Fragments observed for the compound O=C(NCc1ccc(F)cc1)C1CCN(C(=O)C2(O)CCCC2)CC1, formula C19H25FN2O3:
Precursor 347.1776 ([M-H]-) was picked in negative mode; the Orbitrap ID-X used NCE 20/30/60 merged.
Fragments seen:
- large (over 30%): 235.1253 [C13H16FN2O-]
- medium (5 to 30%): 83.0497 [C5H7O-] / 95.0298 [C6H4F-] / 233.1087 / 263.1203 [C14H16FN2O2-] / 347.1783 [C19H24FN2O3-]
- small (up to 5%): 128.0715 [C6H10NO2-] / 150.0353
